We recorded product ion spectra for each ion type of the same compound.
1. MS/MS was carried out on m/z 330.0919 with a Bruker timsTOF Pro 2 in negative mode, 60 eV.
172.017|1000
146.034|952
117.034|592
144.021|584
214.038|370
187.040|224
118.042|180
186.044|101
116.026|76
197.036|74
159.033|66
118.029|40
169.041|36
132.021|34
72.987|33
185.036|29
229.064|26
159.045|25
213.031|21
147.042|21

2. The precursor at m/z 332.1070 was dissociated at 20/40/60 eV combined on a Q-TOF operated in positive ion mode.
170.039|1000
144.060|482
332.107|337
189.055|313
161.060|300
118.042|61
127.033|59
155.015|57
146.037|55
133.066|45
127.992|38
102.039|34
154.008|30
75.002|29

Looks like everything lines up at 331.0992 from 330.0919 as [M-H]-, 331.0997 from 332.1070 as [M+H]+ neutral.
1. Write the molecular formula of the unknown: C16H17N3O3S
2. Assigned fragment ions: from the [M-H]- precursor, 187.040 C11H7O3-, 159.033 C9H5NO2-, 117.034 C8H5O-
3. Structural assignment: COc1ccc2occ(CC(=O)Nc3nnc(C(C)C)s3)c2c1
